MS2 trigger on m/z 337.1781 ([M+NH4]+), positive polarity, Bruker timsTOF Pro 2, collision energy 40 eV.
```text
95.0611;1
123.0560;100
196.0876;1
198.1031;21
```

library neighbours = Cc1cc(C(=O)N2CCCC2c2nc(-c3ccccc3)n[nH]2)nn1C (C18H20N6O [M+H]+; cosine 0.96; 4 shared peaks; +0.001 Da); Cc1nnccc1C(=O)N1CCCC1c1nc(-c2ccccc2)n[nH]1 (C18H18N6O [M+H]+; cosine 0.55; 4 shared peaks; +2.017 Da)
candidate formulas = C16H22N3O2P (-2.2 ppm), C17H22ClN3O (-2.7 ppm), C18H25NS2 (+4.5 ppm), C11H24ClF2N3O3 (-9.9 ppm); 34 CHNOPSFCl formulas within 10 ppm
formula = C17H22ClN3O
smiles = CC1CN(C2CC2)CC1NC(=O)N1Cc2ccc(Cl)cc2C1
